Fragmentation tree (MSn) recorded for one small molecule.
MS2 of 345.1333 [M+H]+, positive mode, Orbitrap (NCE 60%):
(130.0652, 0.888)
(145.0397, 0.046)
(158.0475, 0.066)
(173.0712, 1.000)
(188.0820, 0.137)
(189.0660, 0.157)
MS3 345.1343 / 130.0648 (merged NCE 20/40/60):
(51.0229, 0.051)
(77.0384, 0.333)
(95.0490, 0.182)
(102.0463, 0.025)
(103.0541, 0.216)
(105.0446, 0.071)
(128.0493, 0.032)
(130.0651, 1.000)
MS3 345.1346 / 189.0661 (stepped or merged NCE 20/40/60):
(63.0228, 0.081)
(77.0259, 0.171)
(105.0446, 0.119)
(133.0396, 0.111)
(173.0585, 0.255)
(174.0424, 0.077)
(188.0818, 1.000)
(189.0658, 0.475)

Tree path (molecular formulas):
C20H17N4O2+, minus C11H9N3O2 gives C9H8N+
Formula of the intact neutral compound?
C20H16N4O2
What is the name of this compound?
2-ETHYL-5-{5-[(1H-INDOL-3-YL)METHYL]-1,2,4-OXADIAZOL-3-YL}-1,3-BENZOXAZOLE
Deduced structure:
CCc1nc2cc(-c3noc(Cc4c[nH]c5ccccc45)n3)ccc2o1
